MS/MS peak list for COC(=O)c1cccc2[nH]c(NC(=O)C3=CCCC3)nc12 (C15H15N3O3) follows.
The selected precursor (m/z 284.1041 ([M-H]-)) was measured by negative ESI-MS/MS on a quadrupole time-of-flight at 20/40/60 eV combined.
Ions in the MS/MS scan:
115.030 | 11%; 129.034 | 22%; 131.048 | 7%; 135.056 | 4%; 156.020 | 5%; 157.028 | 22%; 158.036 | 14%; 190.063 | 38%; 216.042 | 45%; 284.105 | 100%
Ion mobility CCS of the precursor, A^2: 170.9
